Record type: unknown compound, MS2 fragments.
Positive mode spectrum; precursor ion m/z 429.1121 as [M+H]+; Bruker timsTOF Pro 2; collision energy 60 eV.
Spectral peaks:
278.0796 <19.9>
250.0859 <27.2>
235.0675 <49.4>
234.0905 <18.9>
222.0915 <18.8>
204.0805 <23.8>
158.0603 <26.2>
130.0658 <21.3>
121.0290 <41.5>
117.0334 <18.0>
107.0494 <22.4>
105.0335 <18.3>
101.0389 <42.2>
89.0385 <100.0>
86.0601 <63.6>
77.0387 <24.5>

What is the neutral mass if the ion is [M+H]+? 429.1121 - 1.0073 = 428.1048 Da.
Elemental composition C21H20N2O6S (+1.4 ppm, RDBE 13), picked from 274 formulas within 10 ppm.
Explained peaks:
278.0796 C17H12NO3+, loss of C4H9NO3S
250.0859 C16H12NO2+, loss of C5H9NO4S
234.0905 C16H12NO+, loss of C5H9NO5S
101.0389 C8H5+, loss of C13H16N2O6S
89.0385 C7H5+, loss of C14H16N2O6S
86.0601 C4H8NO+, loss of C17H13NO5S
77.0387 C6H5+, loss of C15H16N2O6S; phenyl
Which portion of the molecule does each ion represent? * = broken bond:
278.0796 *c1cc(NC(=O)c2cc(=O)c3ccccc3o2)ccc1C
89.0385 *c1ccc(C)c(*)c1
86.0601 *N1CCOCC1
The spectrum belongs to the C21H20N2O6S compound Cc1ccc(NC(=O)c2cc(=O)c3ccccc3o2)cc1S(=O)(=O)N1CCOCC1.
